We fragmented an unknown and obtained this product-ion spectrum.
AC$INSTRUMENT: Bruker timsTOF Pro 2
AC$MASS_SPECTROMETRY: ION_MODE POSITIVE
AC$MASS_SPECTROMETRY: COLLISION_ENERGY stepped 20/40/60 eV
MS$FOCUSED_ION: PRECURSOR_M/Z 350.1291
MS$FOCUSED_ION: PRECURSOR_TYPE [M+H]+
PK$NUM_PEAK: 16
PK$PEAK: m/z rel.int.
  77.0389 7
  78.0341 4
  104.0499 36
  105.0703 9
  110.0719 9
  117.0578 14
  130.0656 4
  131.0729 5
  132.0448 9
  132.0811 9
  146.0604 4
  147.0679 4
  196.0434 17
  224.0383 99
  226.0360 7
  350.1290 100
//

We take [M+H]+, so the intact neutral weighs 350.1291 - 1.0073 = 349.1218 Da.
10 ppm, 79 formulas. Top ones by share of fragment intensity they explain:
C13H24N3O4PS -2.0 ppm, 100%
C13H13F2N9O +2.0 ppm, 100%
C15H19N5O3S +2.8 ppm, 97%
Candidates C15H19N5O3S and C13H13F2N9O share identical fragment coverage; final call C15H19N5O3S (+2.8 ppm, RDBE 9).
Given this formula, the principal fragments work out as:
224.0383 C10H10NO3S+, loss of C5H10N4
196.0434 C9H10NO2S+, loss of C6H10N4O
132.0811 C9H10N+, loss of C6H10N4O3S
132.0448 C8H6NO+, loss of C7H14N4O2S
131.0729 C9H9N+, loss of C6H11N4O3S
117.0578 C8H7N+, loss of C7H13N4O3S
110.0719 C5H8N3+, loss of C10H12N2O3S
104.0499 C7H6N+, loss of C8H14N4O3S
77.0389 C6H5+, loss of C9H15N5O3S; phenyl
These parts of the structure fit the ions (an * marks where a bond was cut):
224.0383 *C(=O)c1cccc(N2CCCS2(=O)=O)c1
196.0434 *c1cccc(N2CCCS2(=O)=O)c1
132.0448 *CNC(=O)c1cccc(*)c1
110.0719 *Cc1nncn1CC
This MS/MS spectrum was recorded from CCn1cnnc1CNC(=O)c1cccc(N2CCCS2(=O)=O)c1, which has the formula C15H19N5O3S.
